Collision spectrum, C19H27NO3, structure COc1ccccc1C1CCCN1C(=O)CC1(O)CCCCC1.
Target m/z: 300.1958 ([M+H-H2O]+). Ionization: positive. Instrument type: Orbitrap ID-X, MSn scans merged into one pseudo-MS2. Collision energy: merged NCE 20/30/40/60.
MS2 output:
mz,intensity,formula
55.054,9,C4H7+
65.038,8,C5H5+
67.054,9,C5H7+
70.065,63,C4H8N+
91.054,39,C7H7+
95.085,20,C7H11+
103.054,15,C8H7+
105.070,9,C8H9+
107.049,10,C7H7O+
119.049,8,C8H7O+
121.065,19,C8H9O+
131.049,12,C9H7O+
146.073,20,C10H10O+
161.096,100,C11H13O+
178.123,44,C11H16NO+
192.138,35,C12H18NO+
204.102,24,C12H14NO2+
300.196,59,C19H26NO2+
